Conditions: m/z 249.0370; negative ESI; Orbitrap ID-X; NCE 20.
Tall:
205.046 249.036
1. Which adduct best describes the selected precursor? [M-H]-
2. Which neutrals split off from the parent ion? CO2 (carbon dioxide) to 205.046
3. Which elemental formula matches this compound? C13H8F2O3
4. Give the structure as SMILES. O=C(O)c1cc(-c2ccc(F)cc2F)ccc1O
5. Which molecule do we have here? diflunisal
